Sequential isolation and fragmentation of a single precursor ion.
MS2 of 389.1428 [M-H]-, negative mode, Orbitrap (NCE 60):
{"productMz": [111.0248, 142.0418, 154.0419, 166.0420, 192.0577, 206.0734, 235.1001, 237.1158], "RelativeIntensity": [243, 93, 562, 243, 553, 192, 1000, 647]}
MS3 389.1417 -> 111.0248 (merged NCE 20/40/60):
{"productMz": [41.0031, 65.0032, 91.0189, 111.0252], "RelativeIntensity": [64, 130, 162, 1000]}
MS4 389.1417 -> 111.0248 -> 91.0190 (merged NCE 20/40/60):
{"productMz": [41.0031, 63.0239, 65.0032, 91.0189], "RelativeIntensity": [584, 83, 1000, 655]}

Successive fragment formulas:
C19H19F2N4O3- -(C13H15FN4O2)-> C6H4FO- -(FH)-> C6H3O-
Formula	C19H20F2N4O3
Smiles	Cc1nc(N2CC3CN(C(=O)COc4ccccc4F)CC3C2)[nH]c(=O)c1F
